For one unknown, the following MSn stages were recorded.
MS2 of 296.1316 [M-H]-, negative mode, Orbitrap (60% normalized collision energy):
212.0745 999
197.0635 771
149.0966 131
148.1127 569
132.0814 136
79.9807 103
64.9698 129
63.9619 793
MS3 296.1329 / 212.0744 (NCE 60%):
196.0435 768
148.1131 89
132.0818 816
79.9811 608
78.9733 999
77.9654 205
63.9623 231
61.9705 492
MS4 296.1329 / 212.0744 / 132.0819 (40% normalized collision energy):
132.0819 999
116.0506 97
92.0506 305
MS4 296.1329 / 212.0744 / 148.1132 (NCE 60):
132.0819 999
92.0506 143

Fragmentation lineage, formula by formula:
C15H22NO3S-, minus C5H8O gives C10H14NO2S-
formula	C15H23NO3S
smiles	c1cc(C(C)(C)C)ccc1S(=O)(=O)NCC1(O)CCC1
